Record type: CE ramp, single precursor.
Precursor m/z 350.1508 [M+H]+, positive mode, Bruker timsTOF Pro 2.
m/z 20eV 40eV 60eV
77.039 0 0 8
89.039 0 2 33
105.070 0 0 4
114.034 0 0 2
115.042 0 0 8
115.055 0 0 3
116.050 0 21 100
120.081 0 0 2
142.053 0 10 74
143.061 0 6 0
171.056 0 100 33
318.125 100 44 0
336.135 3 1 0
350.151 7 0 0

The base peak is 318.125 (C19H16N3O2+) when the collision energy is low and 116.050 (C8H6N+) when it is high.
Top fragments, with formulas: 318.125 C19H16N3O2+, 171.056 C10H7N2O+, 142.053 C9H6N2+, 116.050 C8H6N+, 89.039 C7H5+
Neutral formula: C20H19N3O3
Putative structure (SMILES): COC(=O)c1cc(C(=O)Nc2c(C)cccc2C)n(-c2ccccc2)n1
